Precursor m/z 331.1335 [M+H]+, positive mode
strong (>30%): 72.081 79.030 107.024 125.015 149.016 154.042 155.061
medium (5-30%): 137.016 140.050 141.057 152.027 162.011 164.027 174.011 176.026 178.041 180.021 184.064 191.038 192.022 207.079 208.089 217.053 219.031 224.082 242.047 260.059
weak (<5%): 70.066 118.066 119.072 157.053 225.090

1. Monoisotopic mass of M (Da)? 330.1247
2. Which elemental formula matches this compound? C17H19ClN4O
3. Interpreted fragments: 154.042 C8H9ClN+, 107.024 C5H3N2O+, 72.081 C4H10N+
4. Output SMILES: Cc1nc(C#N)c(NCC(c2ccccc2Cl)N2CCCC2)o1
5. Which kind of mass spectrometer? Bruker timsTOF Pro 2
6. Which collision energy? 40 eV
7. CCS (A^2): 173.6
